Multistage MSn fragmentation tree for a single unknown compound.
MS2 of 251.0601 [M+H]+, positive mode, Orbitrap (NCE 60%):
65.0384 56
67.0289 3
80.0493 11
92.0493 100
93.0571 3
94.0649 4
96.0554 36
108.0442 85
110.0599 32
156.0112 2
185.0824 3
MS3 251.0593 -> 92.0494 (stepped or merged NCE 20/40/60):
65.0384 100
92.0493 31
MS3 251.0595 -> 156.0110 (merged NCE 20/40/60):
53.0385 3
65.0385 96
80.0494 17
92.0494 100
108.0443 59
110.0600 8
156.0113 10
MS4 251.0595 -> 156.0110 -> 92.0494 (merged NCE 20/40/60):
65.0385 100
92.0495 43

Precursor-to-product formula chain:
C10H11N4O2S+ -(C4H5N3O2S)-> C6H6N+
C10H11N4O2S+ -(C4H5N3)-> C6H6NO2S+ -(O2S)-> C6H6N+
formula: C10H10N4O2S
class: Benzenoids > Benzene and substituted derivatives > Benzenesulfonamides
name: sulfadiazine
smiles: Nc1ccc(S(=O)(=O)Nc2ncccn2)cc1
